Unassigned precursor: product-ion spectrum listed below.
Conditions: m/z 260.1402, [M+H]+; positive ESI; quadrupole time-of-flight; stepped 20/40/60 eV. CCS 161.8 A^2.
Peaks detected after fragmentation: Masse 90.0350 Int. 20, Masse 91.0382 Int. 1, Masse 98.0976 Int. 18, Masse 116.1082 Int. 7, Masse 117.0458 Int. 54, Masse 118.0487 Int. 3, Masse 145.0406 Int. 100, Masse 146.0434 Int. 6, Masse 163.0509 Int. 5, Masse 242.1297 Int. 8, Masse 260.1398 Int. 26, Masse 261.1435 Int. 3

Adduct [M+H]+ -> M = 260.1402 - 1.0073 = 259.1329 Da
10 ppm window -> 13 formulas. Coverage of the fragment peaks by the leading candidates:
C12H22NO3P -3.1 ppm, 84%
C14H17N3O2 +3.3 ppm, 95%
C7H14FN9O +9.2 ppm, 72%
Formula C14H17N3O2 matches the most product ion signal (+3.3 ppm, 8 rings plus double bonds).
Observed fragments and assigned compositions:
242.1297 C14H16N3O+, loss of water (H2O)
145.0406 C8H5N2O+, loss of C6H13NO
117.0458 C7H5N2+, loss of C7H13NO2
98.0976 C6H12N+, loss of C8H6N2O2
90.0350 C6H4N+, loss of C8H14N2O2
Hence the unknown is CC1CCN(C(=O)c2cc3cccnc3[nH]2)C1CO, corresponding to C14H17N3O2.
